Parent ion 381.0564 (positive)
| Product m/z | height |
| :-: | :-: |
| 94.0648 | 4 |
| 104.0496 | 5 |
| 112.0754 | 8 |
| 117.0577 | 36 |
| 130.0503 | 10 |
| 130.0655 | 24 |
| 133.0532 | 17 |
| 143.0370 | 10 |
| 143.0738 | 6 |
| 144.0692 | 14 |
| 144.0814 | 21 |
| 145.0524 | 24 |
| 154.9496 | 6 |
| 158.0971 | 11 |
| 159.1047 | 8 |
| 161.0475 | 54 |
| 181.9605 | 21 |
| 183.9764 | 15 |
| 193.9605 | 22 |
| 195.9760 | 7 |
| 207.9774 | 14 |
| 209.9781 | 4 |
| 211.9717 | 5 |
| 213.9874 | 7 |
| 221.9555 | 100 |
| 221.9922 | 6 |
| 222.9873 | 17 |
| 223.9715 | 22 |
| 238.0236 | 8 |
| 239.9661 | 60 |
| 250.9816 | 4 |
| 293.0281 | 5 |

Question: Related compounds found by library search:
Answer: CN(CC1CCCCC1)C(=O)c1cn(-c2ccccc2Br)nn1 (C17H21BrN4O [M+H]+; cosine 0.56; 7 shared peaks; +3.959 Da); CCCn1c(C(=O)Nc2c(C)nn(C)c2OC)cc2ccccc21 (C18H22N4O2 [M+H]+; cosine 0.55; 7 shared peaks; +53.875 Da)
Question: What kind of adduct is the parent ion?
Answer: [M+H]+
Question: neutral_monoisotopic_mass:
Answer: 380.0484
Question: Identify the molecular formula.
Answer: C15H17BrN4O3
Question: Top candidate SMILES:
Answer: c1(Br)ccccc1-n1cc(C(=O)N(CCC(=O)O)C(C)C)nn1
Question: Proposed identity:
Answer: 3-{1-[1-(2-bromophenyl)-1H-1,2,3-triazol-4-yl]-N-(propan-2-yl)formamido}propanoic acid
Question: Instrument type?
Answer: Bruker timsTOF Pro 2
Question: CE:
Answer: 40 eV
Question: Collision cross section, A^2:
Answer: 178.8
